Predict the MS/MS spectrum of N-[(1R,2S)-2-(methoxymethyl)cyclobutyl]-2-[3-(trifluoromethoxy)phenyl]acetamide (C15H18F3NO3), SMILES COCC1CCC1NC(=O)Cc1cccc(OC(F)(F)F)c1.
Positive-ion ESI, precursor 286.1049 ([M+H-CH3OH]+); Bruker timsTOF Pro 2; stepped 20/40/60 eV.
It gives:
- minor (<5%): 89.0383 [C7H5+]	134.0601 [C8H8NO+]
- moderate (5-30%): 83.0289	67.0540 [C5H7+]	220.0586 [C9H9F3NO2+]	68.9944 [CF3+]
- major (>30%): 175.0371 [C8H6F3O+]	84.0805 [C5H10N+]	286.1054 [C14H15F3NO2+]	109.0450
